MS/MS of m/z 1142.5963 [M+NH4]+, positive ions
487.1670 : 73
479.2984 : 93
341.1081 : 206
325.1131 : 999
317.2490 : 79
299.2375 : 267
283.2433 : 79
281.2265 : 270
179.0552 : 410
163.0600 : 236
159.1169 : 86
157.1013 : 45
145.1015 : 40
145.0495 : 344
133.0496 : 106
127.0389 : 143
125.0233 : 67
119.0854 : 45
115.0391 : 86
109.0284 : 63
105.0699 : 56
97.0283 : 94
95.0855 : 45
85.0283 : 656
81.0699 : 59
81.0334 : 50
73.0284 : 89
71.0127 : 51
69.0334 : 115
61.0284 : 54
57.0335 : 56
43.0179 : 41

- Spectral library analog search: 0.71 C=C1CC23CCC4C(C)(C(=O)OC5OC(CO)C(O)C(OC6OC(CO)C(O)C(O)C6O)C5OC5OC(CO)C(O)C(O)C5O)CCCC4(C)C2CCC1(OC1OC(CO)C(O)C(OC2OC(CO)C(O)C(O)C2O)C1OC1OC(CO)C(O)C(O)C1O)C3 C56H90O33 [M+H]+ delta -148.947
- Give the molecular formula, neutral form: C53H88O25
- Candidate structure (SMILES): C1(O)C(O)C(CO)OC(OCC2OC(OCC3OC(OC4C(C)OC(OC5C(C)OC(OC6CCC7(C)C(=CCC8C7CCC7(C)C(C(C)O)CCC87O)C6)CC5OC)C(O)C4OC)C(O)C(O)C3O)C(O)C(O)C2O)C1O
- Instrument: Orbitrap ID-X, MSn scans merged into one pseudo-MS2
- CE: stepped or merged NCE 15/20/40/60
